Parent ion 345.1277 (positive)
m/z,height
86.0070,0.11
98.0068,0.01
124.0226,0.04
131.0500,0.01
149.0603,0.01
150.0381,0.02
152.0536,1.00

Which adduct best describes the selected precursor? [M+H]+. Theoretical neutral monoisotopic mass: 344.1195. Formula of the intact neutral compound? C18H20N2O3S. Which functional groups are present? carboxylic acid, amide, benzene ring, thiazole. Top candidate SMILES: O=C(CCc1ccc(C(=O)O)cc1)NC1(c2nccs2)CCCC1. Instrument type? Bruker timsTOF Pro 2. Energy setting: 40 eV. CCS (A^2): 173.4.
